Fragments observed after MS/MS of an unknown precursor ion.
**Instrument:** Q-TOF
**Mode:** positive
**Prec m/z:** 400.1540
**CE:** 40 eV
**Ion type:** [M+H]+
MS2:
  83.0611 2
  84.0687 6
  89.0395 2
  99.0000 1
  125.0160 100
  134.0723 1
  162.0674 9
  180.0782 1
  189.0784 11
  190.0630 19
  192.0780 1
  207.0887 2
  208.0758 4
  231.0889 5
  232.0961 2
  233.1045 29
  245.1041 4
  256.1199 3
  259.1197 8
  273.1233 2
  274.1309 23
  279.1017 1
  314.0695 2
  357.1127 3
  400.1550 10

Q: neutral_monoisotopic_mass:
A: 399.1462
Q: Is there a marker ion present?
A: 125.0160 = chlorobenzyl
Q: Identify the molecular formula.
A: C20H22ClN5O2
Q: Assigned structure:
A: Cc1cc(C(=O)N2CCN(Cc3ccccc3Cl)CC2)c2c(=O)[nH]n(C)c2n1
